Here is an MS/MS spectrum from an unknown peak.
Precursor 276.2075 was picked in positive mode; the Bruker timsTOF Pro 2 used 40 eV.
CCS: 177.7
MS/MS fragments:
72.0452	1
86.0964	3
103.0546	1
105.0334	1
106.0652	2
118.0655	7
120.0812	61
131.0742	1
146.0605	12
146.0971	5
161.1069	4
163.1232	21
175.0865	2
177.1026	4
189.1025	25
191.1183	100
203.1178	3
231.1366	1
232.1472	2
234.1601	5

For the [M+H]+ case the neutral comes to 276.2075 - 1.0073 = 275.2002 Da.
10 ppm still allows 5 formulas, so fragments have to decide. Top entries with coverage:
C16H25N3O +1.7 ppm, 99%
C13H26FN3O2 -2.5 ppm, 3%
C9H22FN9 +7.3 ppm, 17%
m/z 72.0452 unexplained by C9H22FN9; explained by C16H25N3O as C3H6NO+.
Final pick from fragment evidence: C16H25N3O, at +1.7 ppm, RDBE 6.
Candidate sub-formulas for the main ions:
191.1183 C11H15N2O+, loss of C5H11N
189.1025 C11H13N2O+, loss of C5H13N
163.1232 C10H15N2+, loss of C6H11NO
146.0605 C9H8NO+, loss of C7H18N2
120.0812 C8H10N+, loss of C8H16N2O
Rough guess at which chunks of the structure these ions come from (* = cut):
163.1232 *c1ccc(N2CCN(*)CC2)cc1
146.0605 *c1ccc(C(=O)NCC)cc1
The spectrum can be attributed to N-ethyl-4-[4-(propan-2-yl)piperazin-1-yl]benzamide, C16H25N3O, CCNC(=O)c1ccc(N2CCN(C(C)C)CC2)cc1.
